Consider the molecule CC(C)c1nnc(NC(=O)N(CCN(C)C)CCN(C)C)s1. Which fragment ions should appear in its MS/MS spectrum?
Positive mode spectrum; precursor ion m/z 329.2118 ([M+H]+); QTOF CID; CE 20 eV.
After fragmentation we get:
over 30%: 160.181 [C8H22N3+]. 5 to 30%: 72.082 [C4H10N+] 115.124 [C6H15N2+] 186.161 [C9H20N3O+] 284.155 [C12H22N5OS+]. up to 5%: 329.213 [C14H29N6OS+].
Ion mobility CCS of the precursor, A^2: 183.2
